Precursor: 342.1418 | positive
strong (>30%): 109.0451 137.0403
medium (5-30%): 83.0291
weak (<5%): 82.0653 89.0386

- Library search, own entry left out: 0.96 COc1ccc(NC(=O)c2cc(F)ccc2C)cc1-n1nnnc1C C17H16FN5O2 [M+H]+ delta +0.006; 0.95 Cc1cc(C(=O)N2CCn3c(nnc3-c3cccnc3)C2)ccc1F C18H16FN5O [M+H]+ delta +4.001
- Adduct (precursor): [M+H]+
- How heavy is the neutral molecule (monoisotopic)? 341.1340
- Formula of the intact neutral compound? C19H17F2N3O
- Determine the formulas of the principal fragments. 137.0403 C8H6FO+; 109.0451 C7H6F+
- What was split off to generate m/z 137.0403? C11H12FN3
- Anyone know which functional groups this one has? amide, benzene ring, pyrazole, aryl fluoride
- SMILES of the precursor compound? Cc1cc(F)ccc1C(=O)NCCc1ccn(-c2ccc(F)cc2)n1
- MS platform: Bruker timsTOF Pro 2
- Which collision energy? 60 eV
- CCS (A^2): 177.8
